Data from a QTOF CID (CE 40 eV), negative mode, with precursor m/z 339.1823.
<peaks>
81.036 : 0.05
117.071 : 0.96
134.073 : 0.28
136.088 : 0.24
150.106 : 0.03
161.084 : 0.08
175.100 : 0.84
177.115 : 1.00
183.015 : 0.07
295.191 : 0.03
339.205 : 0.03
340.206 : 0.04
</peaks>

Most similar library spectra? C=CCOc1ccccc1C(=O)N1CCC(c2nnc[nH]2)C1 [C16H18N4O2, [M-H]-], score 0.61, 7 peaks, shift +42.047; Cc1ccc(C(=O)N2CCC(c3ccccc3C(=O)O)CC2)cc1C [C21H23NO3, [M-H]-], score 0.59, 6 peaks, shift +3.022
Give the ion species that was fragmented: [M-H]-
Molecule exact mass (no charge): 340.1899
What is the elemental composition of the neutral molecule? C19H24N4O2
Proper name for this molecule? 3-phenyl-1-({5H,6H,7H,8H,9H-[1,2,4]triazolo[4,3-a]azepin-3-yl}methyl)pyrrolidine-3-carboxylic acid
Enter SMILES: O=C(O)C1(c2ccccc2)CCN(Cc2nnc3n2CCCCC3)C1
